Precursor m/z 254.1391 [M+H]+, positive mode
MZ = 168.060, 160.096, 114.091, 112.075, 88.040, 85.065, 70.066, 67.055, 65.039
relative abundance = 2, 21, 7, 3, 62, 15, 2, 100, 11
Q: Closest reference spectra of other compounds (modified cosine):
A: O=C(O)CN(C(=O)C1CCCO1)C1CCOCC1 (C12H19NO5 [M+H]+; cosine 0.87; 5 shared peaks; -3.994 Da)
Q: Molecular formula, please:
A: C13H19NO4
Q: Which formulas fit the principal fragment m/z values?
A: 160.096 C7H14NO3+; 88.040 C3H6NO2+; 85.065 C5H9O+; 67.055 C5H7+; 65.039 C5H5+
Q: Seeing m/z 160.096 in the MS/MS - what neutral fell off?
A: C6H6O
Q: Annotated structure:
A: O=C(O)CN(C(=O)C1CC=CC1)C1CCOCC1
Q: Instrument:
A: Bruker timsTOF Pro 2
Q: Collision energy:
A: 40 eV
